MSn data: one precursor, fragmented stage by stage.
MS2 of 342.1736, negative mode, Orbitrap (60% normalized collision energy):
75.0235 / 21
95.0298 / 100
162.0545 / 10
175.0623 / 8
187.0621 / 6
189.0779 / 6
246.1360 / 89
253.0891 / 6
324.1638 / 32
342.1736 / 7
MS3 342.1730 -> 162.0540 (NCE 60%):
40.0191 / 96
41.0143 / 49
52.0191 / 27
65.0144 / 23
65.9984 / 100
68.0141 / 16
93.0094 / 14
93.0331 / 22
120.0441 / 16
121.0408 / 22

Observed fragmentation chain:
C18H21FN5O- -(C11H15FN)-> C7H6N4O-
adduct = [M-H]-
formula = C18H22FN5O
smiles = Cc1nc(N2CCN(C)CC2)nc(C)c1NC(=O)c1cccc(F)c1
